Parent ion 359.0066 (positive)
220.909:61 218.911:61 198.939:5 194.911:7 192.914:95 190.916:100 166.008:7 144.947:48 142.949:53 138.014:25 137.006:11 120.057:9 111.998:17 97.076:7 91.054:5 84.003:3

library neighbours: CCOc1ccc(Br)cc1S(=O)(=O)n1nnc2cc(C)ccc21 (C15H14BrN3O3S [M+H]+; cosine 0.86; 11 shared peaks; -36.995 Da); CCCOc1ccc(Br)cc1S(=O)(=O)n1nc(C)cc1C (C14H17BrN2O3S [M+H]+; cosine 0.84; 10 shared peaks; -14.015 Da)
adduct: [M+H]+
formula: C13H15BrN2O3S
groups: benzene ring; pyrazole; aryl bromide
smiles: CCOc1ccc(Br)cc1S(=O)(=O)n1nc(C)cc1C
instrument: Bruker timsTOF Pro 2
collision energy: 40 eV
ccs: 165.3
